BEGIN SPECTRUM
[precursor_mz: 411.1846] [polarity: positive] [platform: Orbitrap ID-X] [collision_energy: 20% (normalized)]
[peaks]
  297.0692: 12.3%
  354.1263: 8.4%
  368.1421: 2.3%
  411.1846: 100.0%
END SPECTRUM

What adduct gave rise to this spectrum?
[M+H]+
Monoisotopic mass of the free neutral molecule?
410.1776
Formula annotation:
C22H26N4O2S
What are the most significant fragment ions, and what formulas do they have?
354.1263 C19H20N3O2S+, 297.0692 C16H13N2O2S+
Putative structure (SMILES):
CC(C)N1C(=O)c2cccnc2Sc2cc(C(=O)N3CCCN(C)CC3)ccc21
